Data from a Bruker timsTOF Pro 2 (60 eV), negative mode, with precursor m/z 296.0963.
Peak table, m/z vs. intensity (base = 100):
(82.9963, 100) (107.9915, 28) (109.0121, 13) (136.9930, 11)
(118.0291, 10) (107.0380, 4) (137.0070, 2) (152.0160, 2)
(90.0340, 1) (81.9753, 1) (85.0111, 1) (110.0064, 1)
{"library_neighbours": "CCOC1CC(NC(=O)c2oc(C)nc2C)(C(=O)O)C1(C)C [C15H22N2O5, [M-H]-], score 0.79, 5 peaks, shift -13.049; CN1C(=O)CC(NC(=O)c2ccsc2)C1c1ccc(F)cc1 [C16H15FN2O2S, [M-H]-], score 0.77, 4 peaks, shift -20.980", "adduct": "[M-H]-", "neutral_mass": "297.1035", "formula": "C14H19NO4S", "fragments": "107.9915 C5H2NS-, 107.0380 C6H5NO-, 82.9963 C4H3S-", "smiles": "CCOC1CC(NC(=O)c2ccsc2)(C(=O)O)C1(C)C", "name": "3-ethoxy-2,2-dimethyl-1-(thiophene-3-amido)cyclobutane-1-carboxylic acid"}
